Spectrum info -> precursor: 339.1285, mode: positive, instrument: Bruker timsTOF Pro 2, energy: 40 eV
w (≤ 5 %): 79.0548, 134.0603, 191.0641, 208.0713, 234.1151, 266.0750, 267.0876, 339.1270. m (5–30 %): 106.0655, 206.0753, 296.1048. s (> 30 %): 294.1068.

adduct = [M+H]+
neutral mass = 338.1201
precursor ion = C18H19N4OS+
fragments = 294.1068 C17H16N3S+, 206.0753 C10H12N3S+, 106.0655 C7H8N+
neutral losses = CH3NO (formamide (or NH3 + CO)) to 294.1068
formula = C18H18N4OS
rdbe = 12
groups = amide; aniline nitrogen; benzene ring; thiophene; pyrimidine
name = 2-phenyl-2-({8-thia-4,6-diazatricyclo[7.4.0.0,2,7]trideca-1(9),2,4,6-tetraen-3-yl}amino)acetamide
smiles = NC(=O)C(Nc1ncnc2sc3c(c12)CCCC3)c1ccccc1
